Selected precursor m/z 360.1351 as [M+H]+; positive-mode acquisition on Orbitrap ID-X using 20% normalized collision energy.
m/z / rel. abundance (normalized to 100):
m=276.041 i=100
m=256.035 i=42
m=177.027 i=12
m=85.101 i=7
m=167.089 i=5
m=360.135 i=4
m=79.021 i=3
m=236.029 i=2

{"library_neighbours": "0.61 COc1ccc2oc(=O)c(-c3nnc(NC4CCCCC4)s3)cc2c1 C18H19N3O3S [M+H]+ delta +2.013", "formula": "C16H20F3N3OS", "smiles": "CC(C)CC(C)c1sccc1NC(=O)c1cn(C)nc1C(F)(F)F", "name": "Penthiopyrad"}
